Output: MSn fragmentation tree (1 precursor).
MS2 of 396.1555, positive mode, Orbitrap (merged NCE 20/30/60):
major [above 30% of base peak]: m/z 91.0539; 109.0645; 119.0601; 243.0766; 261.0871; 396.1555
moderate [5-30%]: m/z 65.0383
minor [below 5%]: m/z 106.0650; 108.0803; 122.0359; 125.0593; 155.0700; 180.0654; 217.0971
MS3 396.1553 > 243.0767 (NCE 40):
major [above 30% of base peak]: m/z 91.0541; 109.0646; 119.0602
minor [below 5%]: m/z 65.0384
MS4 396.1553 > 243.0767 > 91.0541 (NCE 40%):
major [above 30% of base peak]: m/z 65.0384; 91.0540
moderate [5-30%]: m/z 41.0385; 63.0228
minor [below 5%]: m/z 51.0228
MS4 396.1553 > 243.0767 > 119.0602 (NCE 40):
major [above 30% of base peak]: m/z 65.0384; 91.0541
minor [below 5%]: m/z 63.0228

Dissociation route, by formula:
C21H22N3O5+ -(C8H11NO2)-> C13H11N2O3+ -(C6H4N2O3)-> C7H7+
1. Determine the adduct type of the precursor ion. [M+H]+
2. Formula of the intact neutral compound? C21H21N3O5
3. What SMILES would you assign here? n1c(C(=O)Nc2cc(OC)cc(OC)c2)c(OC)cc(=O)n1-c1ccc(C)cc1
